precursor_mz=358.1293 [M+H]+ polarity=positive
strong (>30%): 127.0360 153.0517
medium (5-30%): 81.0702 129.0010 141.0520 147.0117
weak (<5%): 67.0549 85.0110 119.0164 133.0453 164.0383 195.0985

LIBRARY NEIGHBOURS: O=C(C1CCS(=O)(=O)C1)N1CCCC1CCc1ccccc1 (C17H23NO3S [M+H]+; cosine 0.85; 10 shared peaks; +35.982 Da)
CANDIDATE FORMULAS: C20H15N5O2 (-1.5 ppm), C17H21F2NO3S (+2.8 ppm), C9H17F6N5O3 (-4.3 ppm), C10H24N5O5PS (-4.3 ppm), C13H24ClNO8 (+8.3 ppm); 74 CHNOPSFCl formulas within 10 ppm
FORMULA: C17H21F2NO3S
PRECURSOR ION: C17H22F2NO3S+
NAME: N-{[1-(2,6-difluorophenyl)cyclopentyl]methyl}-1,1-dioxo-1lambda6-thiolane-3-carboxamide
SMILES: O=C(NCC1(c2c(F)cccc2F)CCCC1)C1CCS(=O)(=O)C1
INSTRUMENT: Bruker timsTOF Pro 2
COLLISION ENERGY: 40 eV
CCS: 177.6
